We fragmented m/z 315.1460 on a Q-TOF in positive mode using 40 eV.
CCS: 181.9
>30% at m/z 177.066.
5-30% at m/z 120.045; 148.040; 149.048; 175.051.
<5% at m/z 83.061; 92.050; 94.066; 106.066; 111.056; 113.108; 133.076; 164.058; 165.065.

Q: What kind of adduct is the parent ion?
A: [M+H]+
Q: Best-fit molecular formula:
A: C16H18N4O3
Q: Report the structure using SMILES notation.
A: Cn1c(=O)oc2ccc(NCc3nc(C4CCCC4)no3)cc21
